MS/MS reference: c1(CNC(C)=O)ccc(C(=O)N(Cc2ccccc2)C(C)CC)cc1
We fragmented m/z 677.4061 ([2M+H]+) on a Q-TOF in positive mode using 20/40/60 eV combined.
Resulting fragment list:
91.054 18 C7H7+
176.071 6 C10H10NO2+
224.107 4 C15H14NO+
283.145 18 C17H19N2O2+
339.207 100 C21H27N2O2+
